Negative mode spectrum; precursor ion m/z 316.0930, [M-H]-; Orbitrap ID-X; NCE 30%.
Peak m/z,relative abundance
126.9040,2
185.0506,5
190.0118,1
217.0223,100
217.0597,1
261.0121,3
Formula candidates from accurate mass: C10H15F4N3O4 (+1.3 ppm), C16H16FN3OS (+1.5 ppm), C15H18ClF2NO2 (+2.7 ppm), C14H21FNO2PS (-3.7 ppm); 21 CHNOPSFCl formulas within 5 ppm
Chemical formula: C16H16FN3OS
Index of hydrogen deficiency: 10
2D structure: CC(C)(C)NC(=O)c1csc2nc(-c3ccc(F)cc3)cn12
